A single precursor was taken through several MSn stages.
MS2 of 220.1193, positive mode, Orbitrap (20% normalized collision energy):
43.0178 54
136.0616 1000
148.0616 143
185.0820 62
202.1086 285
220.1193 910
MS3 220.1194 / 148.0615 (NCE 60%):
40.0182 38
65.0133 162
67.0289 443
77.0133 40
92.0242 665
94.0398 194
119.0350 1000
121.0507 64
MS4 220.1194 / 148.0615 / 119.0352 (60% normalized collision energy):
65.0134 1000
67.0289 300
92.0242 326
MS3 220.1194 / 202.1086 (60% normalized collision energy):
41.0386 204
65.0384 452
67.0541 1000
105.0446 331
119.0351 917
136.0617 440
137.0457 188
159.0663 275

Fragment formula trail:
C10H14N5O+, minus C4H8O gives C6H6N5+, minus CH3N gives C5H3N4+
C10H14N5O+, minus H2O gives C10H12N5+
{"adduct": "[M+H]+", "formula": "C10H13N5O", "class": "Organoheterocyclic compounds / Imidazopyrimidines", "smiles": "CC(=CCNc1ncnc2nc[nH]c12)CO", "name": "trans-Zeatin"}
